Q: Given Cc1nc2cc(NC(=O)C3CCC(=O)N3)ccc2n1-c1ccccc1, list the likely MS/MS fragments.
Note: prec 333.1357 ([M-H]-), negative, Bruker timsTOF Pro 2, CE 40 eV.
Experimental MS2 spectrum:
145.065 [100]
207.080 [89]
222.102 [19] C14H12N3-
333.136 [22] C19H17N4O2-
